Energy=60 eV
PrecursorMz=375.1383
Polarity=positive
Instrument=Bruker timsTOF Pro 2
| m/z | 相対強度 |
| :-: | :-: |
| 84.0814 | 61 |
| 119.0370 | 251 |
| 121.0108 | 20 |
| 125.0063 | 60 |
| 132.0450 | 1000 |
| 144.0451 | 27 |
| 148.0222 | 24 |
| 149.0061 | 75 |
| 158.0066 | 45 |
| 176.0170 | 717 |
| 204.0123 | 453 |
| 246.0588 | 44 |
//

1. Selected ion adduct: [M+H]+
2. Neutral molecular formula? C19H22N2O4S
3. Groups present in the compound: carboxylic acid; amide; benzene ring; piperidine; thiazole
4. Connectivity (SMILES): CC(C)Oc1ccc(-c2nc(C(=O)N3CCCCC3C(=O)O)cs2)cc1
